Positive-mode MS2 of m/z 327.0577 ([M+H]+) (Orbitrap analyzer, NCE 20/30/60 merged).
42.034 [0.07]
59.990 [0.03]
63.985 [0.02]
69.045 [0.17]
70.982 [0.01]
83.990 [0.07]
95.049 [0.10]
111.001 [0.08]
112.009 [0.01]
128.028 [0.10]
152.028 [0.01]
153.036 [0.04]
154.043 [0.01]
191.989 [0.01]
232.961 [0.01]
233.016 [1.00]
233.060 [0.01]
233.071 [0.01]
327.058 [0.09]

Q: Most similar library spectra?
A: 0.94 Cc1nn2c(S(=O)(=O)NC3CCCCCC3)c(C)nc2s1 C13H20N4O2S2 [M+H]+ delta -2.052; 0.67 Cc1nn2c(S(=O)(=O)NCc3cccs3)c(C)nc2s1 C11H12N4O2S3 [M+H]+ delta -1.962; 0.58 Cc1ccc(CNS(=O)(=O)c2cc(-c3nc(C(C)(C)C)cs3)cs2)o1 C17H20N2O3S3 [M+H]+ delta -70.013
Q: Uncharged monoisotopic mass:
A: 326.0507
Q: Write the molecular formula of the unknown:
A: C12H14N4O3S2
Q: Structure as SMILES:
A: Cc1ccc(CNS(=O)(=O)c2c(C)nc3sc(C)nn23)o1
Q: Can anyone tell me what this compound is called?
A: 2,6-DIMETHYL-N-[(5-METHYLFURAN-2-YL)METHYL]IMIDAZO[2,1-B][1,3,4]THIADIAZOLE-5-SULFONAMIDE
